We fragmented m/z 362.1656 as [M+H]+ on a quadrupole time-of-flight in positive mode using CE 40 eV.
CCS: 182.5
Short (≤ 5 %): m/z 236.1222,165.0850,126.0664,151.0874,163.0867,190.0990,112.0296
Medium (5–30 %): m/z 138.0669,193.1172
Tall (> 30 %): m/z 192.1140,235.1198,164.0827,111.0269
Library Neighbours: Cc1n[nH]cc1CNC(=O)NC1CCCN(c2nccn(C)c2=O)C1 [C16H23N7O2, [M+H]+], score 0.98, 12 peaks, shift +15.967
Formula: C17H23N5O2S
Fragments: 235.1198 C11H15N4O2+; 192.1140 C10H14N3O+; 164.0827 C8H10N3O+; 138.0669 C6H8N3O+; 111.0269 C6H7S+
Smiles: Cc1cscc1CNC(=O)NC1CCCN(c2nccn(C)c2=O)C1
